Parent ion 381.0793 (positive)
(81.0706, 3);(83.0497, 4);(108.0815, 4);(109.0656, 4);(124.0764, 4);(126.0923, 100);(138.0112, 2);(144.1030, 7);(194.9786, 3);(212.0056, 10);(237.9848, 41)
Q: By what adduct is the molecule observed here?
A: [M+H]+
Q: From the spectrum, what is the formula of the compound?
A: C16H17ClN4O3S
Q: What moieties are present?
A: carboxylic acid; urea; benzene ring; piperidine; aryl chloride
Q: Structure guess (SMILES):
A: O=C(O)CC1CCCN(C(=O)Nc2nnc(-c3cccc(Cl)c3)s2)C1
Q: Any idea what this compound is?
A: 2-(1-{[5-(3-chlorophenyl)-1,3,4-thiadiazol-2-yl]carbamoyl}piperidin-3-yl)acetic acid
Q: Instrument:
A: Bruker timsTOF Pro 2
Q: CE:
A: 40 eV
Q: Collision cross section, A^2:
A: 187.7
